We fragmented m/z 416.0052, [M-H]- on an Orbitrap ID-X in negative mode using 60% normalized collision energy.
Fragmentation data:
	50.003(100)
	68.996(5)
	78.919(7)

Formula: C18H13BrFN3O3
Fragments: 78.919 Br-
Groups: amide; methoxy; benzene ring; aryl fluoride; aryl bromide
Smiles: COc1cc(=O)n(-c2ccccc2)nc1C(=O)Nc1ccc(Br)cc1F
Name: N-(4-bromo-2-fluorophenyl)-4-methoxy-6-oxo-1-phenyl-1,6-dihydropyridazine-3-carboxamide
